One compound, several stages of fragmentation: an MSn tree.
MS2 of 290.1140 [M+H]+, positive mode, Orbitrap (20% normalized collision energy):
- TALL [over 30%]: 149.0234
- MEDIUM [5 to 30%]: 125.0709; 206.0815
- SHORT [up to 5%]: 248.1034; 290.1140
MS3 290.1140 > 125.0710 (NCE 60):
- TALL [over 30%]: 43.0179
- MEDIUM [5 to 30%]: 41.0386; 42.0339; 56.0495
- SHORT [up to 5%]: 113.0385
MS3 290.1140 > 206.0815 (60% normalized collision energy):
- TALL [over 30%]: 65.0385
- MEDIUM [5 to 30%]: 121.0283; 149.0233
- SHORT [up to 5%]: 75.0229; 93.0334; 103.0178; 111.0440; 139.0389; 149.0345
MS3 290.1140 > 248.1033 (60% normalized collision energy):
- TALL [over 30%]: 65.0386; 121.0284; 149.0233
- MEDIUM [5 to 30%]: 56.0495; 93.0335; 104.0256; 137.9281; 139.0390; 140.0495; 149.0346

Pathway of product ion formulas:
C14H16N3O4+ -(C8H7NO3)-> C6H9N2O+
C14H16N3O4+ -(C3H4N2O)-> C11H12NO3+
C14H16N3O4+ -(C2H2O)-> C12H14N3O3+
Give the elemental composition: C14H15N3O4
Propose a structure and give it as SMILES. C(C)C(NC(=O)c1cccc(C(=O)O)c1)c1noc(C)n1
